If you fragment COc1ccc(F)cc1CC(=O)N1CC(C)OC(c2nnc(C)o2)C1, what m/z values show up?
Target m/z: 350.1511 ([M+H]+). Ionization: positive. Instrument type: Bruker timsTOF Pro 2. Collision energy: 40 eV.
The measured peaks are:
70.0654 51
72.0808 64
83.0291 47
85.0395 101
86.0602 58
99.0560 25
100.0761 519
109.0453 503
111.0605 135
115.0507 27
137.0502 20
139.0562 999
142.0985 54
155.0823 43
184.1093 309
